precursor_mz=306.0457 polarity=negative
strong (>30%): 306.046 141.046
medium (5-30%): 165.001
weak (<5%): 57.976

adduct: [M-H]-
formula: C15H9N5OS
smiles: c1coc(-c2nnc3sc(-c4c[nH]c5ccccc45)nn23)c1
instrument: Orbitrap ID-X
collision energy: NCE 20
